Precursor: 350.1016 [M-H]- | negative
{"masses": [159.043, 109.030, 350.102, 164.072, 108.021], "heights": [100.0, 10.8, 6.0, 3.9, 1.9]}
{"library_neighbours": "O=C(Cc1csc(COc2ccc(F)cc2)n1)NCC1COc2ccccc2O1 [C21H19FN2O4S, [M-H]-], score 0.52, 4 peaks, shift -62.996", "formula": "C18H16F3NO3", "precursor_ion": "C18H15F3NO3-", "fragments": "164.072 C9H10NO2-, 159.043 C8H6F3-, 109.030 C6H5O2-", "groups": "amide, benzene ring, trifluoromethyl", "smiles": "O=C(Cc1cccc(C(F)(F)F)c1)NCC1COc2ccccc2O1", "instrument": "Bruker timsTOF Pro 2", "collision_energy": "20/40/60 eV combined", "ccs": "183.2"}
